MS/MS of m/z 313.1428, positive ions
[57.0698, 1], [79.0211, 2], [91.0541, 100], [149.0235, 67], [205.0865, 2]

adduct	[M+H]+
formula	C19H20O4
class	Benzene and substituted derivatives / Benzoic acids and derivatives
groups	ester, benzene ring
smiles	C(CC)COC(=O)c1ccccc1C(=O)OCc1ccccc1
name	Benzyl butyl phthalate
instrument	Orbitrap ID-X
collision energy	NCE 15%
